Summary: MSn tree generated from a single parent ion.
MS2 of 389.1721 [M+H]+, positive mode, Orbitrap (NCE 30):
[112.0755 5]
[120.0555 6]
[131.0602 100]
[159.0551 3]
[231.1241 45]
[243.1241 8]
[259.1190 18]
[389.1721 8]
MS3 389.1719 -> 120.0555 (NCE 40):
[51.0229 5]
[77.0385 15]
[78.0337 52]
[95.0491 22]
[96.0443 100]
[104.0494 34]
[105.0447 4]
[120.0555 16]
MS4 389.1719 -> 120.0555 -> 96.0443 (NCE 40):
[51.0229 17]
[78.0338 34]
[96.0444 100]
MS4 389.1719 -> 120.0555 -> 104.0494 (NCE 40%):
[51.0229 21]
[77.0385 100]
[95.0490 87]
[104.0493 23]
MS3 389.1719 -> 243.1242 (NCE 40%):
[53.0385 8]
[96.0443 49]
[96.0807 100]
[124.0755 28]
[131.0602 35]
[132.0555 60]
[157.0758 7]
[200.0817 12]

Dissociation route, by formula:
C21H21N6O2+ -(C15H15N3O2)-> C6H6N3+
C21H21N6O2+ -(C8H6N2O)-> C13H15N4O+
Formula	C21H20N6O2
Smiles	O=C(Cn1ncc2ccccc21)N1CCC(c2nc(-c3ccccn3)no2)CC1
